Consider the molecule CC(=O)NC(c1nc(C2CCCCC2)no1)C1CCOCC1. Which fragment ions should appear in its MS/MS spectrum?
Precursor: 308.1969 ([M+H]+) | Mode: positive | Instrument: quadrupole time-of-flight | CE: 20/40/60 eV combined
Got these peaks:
77.0391	2
79.0548	5
81.0705	2
84.0815	5
96.0812	5
97.0659	47
108.0813	4
114.0921	48
125.1081	100
126.0921	6
153.1025	3
156.1026	27
249.1604	4
266.1878	7
308.1975	31
Collision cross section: 175.4
